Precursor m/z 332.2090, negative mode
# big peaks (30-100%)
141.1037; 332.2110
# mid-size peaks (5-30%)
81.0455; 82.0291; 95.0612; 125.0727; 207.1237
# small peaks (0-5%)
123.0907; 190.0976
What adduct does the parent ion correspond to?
[M-H]-
Possible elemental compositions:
C17H27N5O2 (-0.6 ppm), C17H35NOS2 (+0.8 ppm), C15H32N3O3P (-5.6 ppm), C16H32ClN3O2 (-6.1 ppm), C15H26F3N5 (+6.7 ppm); 10 CHNOPSFCl formulas within 10 ppm
What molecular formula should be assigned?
C17H27N5O2
Functional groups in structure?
lactam, urea, pyrazole
SMILES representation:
CN1C(=O)CCC(NC(=O)NC2CCCCC2)C1c1ccnn1C
MS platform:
Bruker timsTOF Pro 2
Collision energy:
20/40/60 eV combined
Collision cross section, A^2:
185.8
